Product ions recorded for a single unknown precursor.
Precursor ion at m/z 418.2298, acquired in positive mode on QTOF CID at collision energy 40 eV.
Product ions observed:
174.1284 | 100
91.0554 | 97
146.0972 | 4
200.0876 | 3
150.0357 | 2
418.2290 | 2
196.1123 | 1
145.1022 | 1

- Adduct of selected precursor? [M+H]+
- Write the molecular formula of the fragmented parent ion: C26H29FN3O+
- Predicted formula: C26H28FN3O
- Suggested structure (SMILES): O=C(Nc1ccc(F)cc1)C(NC1CCN(Cc2ccccc2)CC1)c1ccccc1
